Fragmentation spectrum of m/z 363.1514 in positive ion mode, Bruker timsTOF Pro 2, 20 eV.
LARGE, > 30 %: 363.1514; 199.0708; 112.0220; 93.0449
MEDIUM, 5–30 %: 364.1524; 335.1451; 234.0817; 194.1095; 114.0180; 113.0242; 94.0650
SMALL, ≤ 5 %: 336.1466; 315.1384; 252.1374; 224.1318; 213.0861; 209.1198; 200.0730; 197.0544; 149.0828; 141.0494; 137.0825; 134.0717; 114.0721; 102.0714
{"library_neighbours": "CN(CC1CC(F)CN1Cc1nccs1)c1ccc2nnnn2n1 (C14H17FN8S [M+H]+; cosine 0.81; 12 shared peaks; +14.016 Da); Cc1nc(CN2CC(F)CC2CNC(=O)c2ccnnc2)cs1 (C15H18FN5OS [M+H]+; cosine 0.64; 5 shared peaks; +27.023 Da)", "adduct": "[M+H]+", "candidate_formulas": "C15H19FN8S (+1.1 ppm), C12H26ClF2N4O2P (-2.4 ppm), C11H27N2O9P (-3.6 ppm), C11H21F3N4O6 (+7.7 ppm); 90 CHNOPSFCl formulas within 10 ppm", "formula": "C15H19FN8S", "groups": "tertiary amine; pyrrolidine; thiazole", "smiles": "c1cc2nnnn2nc1N(C)CC1CC(F)CN1Cc1scnc1C"}
